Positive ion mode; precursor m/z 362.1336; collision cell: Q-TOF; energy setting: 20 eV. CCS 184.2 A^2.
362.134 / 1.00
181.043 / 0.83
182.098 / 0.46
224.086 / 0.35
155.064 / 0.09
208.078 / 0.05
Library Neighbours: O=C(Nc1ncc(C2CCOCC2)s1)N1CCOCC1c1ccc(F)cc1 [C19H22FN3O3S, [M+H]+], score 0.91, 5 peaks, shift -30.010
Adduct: [M+H]+
Neutral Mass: 361.1260
Formula: C18H20FN3O2S
Precursor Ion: C18H21FN3O2S+
Name: 3-(4-fluorophenyl)-N-(4,5,6,7-tetrahydro-1,3-benzothiazol-2-yl)morpholine-4-carboxamide
Smiles: C1CN(C(=O)Nc2nc3c(s2)CCCC3)C(c2ccc(F)cc2)CO1
